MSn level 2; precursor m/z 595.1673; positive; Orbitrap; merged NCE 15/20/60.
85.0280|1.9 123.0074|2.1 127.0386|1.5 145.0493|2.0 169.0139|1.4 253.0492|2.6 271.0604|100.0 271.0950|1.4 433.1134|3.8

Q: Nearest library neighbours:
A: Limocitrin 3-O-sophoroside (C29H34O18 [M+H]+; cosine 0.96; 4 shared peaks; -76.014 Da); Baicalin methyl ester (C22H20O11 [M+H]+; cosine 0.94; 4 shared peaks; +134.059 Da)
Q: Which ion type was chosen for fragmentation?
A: [M+H]+
Q: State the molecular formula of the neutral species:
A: C27H30O15
Q: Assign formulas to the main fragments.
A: 433.1134 C21H21O10+; 271.0604 C15H11O5+
Q: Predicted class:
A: Flavonoids / Flavonoid glycosides
Q: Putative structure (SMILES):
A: O=c1cc(-c2ccccc2)oc2cc(OC3OC(COC4OC(CO)C(O)C(O)C4O)C(O)C(O)C3O)c(O)c(O)c12
Q: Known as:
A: Oroxin B
